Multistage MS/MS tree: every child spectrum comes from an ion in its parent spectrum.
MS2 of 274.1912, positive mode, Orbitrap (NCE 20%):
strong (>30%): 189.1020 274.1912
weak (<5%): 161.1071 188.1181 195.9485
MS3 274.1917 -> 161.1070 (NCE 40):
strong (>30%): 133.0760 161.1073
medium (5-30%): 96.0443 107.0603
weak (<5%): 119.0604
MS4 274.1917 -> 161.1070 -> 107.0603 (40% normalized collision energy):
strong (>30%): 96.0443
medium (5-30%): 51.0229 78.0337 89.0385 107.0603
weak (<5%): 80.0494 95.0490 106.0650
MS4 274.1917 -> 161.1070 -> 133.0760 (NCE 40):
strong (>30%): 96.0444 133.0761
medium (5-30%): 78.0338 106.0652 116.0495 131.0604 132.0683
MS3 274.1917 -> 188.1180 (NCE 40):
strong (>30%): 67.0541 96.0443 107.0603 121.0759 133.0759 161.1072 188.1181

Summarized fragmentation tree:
C16H24N3O+ -(C6H11NO)-> C10H13N2+ -(C4H6)-> C6H7N2+
C16H24N3O+ -(C6H11NO)-> C10H13N2+ -(C2H4)-> C8H9N2+
C16H24N3O+ -(C5H10O)-> C11H14N3+
Adduct	[M+H]+
Formula	C16H23N3O
Smiles	O=C(NC1CCCC1)C1CCCN(c2ccccn2)C1
